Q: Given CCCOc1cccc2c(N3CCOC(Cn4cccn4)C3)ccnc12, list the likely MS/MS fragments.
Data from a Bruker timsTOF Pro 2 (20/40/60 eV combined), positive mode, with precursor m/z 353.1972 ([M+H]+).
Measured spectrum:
80.0506;4.1|81.0463;3.4|107.0611;48.1|173.0718;5.9|184.0645;5.1|187.0875;11.7|205.0981;20.4|229.0980;5.6|247.1449;15.3|353.1989;100.0
Ion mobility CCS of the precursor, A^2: 185.7
